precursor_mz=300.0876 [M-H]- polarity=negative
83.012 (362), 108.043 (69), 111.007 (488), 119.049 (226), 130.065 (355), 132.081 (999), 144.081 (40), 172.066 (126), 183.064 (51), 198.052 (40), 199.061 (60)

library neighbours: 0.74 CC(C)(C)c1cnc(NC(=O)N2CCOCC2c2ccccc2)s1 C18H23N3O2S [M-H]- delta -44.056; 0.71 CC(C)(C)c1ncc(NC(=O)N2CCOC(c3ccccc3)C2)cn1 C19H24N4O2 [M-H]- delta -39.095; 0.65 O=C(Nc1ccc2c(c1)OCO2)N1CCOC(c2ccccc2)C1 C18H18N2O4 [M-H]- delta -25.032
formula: C16H15NO5
fragments: 132.081 C9H10N-, 111.007 C5H3O3-, 83.012 C4H3O2-
smiles: O=C(O)c1coc(C(=O)N2CCOCC2c2ccccc2)c1
instrument: Bruker timsTOF Pro 2
collision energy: 40 eV
ccs: 195.0
